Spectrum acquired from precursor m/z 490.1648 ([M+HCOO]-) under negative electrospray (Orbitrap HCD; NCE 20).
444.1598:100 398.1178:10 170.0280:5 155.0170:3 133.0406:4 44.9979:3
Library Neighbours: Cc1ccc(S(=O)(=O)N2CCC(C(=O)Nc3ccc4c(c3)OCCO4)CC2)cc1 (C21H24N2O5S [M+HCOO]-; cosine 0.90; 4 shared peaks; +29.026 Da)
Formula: C22H27N3O5S
Smiles: CCOC(=O)Nc1ccc(NC(=O)C2CCN(S(=O)(=O)c3ccc(C)cc3)CC2)cc1
